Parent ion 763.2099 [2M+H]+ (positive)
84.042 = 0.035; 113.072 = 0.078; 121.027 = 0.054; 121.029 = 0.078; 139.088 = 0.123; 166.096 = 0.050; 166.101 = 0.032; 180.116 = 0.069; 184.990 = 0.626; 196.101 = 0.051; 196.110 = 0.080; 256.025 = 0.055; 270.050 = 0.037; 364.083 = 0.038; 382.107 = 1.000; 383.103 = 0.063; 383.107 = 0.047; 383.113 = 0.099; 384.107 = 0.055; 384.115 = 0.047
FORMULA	C16H19N3O6S
FRAGMENTS	382.107 C16H20N3O6S+; 184.990 C7H5O4S+; 166.096 C8H12N3O+; 139.088 C7H11N2O+; 113.072 C5H9N2O+
GROUPS	sulfonamide; benzene ring; morpholine
SMILES	CC(C)c1nnc(C2CN(S(=O)(=O)c3ccc4c(c3)OCO4)CCO2)o1
INSTRUMENT	Bruker timsTOF Pro 2
COLLISION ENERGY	60 eV
CCS	267.4
